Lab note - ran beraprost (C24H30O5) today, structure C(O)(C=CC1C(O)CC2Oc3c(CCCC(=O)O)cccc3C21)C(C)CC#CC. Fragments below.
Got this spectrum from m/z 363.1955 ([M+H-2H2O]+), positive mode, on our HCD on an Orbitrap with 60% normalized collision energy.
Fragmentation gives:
91.054 68 C7H7+
105.070 83 C8H9+
117.070 49 C9H9+
128.063 46 C10H8+
129.070 68 C10H9+
141.070 43 C11H9+
142.078 45 C11H10+
171.081 100 C12H11O+
